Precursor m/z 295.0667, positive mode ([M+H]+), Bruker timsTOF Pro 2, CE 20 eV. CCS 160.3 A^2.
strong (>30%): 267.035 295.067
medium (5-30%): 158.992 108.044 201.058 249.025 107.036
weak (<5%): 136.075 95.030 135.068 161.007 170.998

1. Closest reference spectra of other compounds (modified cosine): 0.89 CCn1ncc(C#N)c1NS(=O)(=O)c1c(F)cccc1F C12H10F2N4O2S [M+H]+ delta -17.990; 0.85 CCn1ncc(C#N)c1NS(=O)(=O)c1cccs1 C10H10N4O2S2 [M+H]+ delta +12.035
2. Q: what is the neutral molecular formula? C12H11FN4O2S
3. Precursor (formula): C12H12FN4O2S+
4. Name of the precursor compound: N-(4-cyano-1-ethyl-1H-pyrazol-5-yl)-2-fluorobenzene-1-sulfonamide
5. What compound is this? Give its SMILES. CCn1ncc(C#N)c1NS(=O)(=O)c1ccccc1F
